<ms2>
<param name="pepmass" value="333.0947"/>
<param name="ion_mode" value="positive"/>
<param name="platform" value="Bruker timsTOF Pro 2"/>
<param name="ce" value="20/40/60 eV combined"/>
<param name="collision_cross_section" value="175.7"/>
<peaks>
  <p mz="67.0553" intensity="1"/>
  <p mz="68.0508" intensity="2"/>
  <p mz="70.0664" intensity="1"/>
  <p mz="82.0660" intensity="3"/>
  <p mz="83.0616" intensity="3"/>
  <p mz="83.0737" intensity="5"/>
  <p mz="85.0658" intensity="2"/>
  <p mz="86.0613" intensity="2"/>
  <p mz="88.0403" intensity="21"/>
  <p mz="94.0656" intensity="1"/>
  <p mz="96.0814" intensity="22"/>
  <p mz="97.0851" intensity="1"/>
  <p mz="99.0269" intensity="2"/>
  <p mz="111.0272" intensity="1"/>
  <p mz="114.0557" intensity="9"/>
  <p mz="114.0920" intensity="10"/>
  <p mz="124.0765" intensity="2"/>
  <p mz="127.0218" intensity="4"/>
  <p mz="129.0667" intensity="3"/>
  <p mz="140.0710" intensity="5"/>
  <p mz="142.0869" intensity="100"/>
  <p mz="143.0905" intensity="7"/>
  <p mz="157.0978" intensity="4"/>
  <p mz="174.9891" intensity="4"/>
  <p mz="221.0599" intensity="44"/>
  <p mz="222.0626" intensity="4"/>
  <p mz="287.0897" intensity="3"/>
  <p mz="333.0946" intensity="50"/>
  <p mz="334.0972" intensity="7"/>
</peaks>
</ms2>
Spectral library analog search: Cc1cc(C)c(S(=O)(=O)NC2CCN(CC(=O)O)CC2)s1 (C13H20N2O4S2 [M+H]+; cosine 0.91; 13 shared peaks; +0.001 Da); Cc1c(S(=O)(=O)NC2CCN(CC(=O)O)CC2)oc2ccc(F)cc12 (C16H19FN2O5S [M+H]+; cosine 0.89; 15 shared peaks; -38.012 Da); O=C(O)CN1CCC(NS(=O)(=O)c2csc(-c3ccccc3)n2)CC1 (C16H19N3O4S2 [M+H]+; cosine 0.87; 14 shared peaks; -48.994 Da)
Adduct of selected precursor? [M+H]+
Formulas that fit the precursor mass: C13H20N2O4S2 (+2.9 ppm), C11H23ClFN2O2PS (-4.9 ppm), C15H18F2O4S (-5.9 ppm), C13H17FN2O5S (+9.6 ppm); 86 CHNOPSFCl formulas within 10 ppm
Q: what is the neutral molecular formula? C13H20N2O4S2
Product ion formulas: 221.0599 C7H13N2O4S+, 142.0869 C7H12NO2+, 96.0814 C6H10N+
Structure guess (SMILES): Cc1cc(S(=O)(=O)NC2CCN(CC(=O)O)CC2)sc1C
Compound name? 2-[4-(4,5-dimethylthiophene-2-sulfonamido)piperidin-1-yl]acetic acid
